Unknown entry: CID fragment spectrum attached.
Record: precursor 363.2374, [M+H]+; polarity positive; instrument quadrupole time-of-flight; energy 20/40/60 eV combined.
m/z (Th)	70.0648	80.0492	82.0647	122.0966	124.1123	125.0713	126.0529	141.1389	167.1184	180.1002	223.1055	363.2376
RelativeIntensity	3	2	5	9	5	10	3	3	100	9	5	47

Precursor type [M+H]+; M(neutral) = 363.2374 - 1.0073 = 362.2301 Da.
For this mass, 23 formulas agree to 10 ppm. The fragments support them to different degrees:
C13H31N8O2P -1.8 ppm, 91%
C17H29F3N4O +2.1 ppm, 95%
C15H26N10O +2.8 ppm, 88%
Result: C17H29F3N4O explains the most MS/MS signal at +2.1 ppm, RDBE 4.
Assigned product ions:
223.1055 C9H14F3N2O+, loss of C8H16N2
180.1002 C8H13F3N+, loss of C9H17N3O
167.1184 C9H15N2O+, loss of C8H15F3N2
125.0713 C6H9N2O+, loss of C11H21F3N2
124.1123 C8H14N+, loss of C9H16F3N3O
122.0966 C8H12N+, loss of C9H18F3N3O
82.0647 C5H8N+, loss of C12H22F3N3O
Substructures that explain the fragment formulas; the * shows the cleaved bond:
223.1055 *C(=O)NCC1CCN(CC(F)(F)F)CC1
180.1002 *CC1CCN(CC(F)(F)F)CC1
167.1184 *C(=O)NCC1CCN(C2CC2)C1
125.0713 *C(=O)NCC1CCN(*)C1
With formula C17H29F3N4O, the structure that explains the spectrum is C1CC(CNC(=O)NCC2CCN(C3CC3)C2)CCN1CC(F)(F)F.
